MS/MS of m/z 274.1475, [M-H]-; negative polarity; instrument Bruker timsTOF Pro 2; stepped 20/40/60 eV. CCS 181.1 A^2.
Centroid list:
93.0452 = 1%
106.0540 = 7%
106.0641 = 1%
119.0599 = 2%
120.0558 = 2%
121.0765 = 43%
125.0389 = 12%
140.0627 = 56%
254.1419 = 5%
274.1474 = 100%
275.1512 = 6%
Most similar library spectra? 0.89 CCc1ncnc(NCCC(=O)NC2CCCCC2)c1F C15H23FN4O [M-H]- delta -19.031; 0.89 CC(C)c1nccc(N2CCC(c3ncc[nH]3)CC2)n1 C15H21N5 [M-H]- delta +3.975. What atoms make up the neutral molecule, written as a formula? C14H18FN5. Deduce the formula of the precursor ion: C14H17FN5-. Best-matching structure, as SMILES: CCc1ncnc(N2CCC(c3ncc[nH]3)CC2)c1F.
